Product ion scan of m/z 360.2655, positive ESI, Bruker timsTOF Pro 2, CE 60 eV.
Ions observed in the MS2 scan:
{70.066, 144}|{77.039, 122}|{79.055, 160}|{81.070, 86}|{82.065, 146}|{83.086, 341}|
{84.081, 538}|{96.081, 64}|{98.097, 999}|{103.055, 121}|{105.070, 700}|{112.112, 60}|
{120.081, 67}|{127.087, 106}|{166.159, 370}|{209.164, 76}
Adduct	[M+H]+
Formula	C21H33N3O2
Smiles	COCc1cccc(CNC(=O)NC2CCN(CC3CCCC3)CC2)c1
